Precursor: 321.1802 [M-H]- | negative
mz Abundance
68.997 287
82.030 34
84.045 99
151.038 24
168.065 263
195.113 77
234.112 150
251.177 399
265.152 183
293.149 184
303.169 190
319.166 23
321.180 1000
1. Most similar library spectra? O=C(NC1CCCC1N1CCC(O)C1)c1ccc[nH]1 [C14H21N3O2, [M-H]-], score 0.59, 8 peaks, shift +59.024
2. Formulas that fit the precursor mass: C15H25F3N2O2 (+2.1 ppm), C12H27ClN6O2 (-2.9 ppm), C12H26N4O6 (+7.0 ppm), C13H24F6N2 (+9.6 ppm); 24 CHNOPSFCl formulas within 10 ppm
3. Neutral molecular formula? C15H25F3N2O2
4. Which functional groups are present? amide, alcohol, tertiary amine, pyrrolidine, trifluoromethyl
5. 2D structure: CC(C)(CC(=O)NC1CCCC1N1CCC(O)C1)C(F)(F)F
6. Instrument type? Bruker timsTOF Pro 2
7. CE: 40 eV
8. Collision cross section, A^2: 171.3
